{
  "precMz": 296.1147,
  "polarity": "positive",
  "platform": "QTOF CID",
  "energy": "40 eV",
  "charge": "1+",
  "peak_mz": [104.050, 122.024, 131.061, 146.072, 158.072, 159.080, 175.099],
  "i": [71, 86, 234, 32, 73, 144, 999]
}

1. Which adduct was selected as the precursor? [M+H]+
2. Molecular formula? C15H13N5O2
3. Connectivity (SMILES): c1cc(-n2cncn2)ccc1CNC(=O)c1cccnc1O
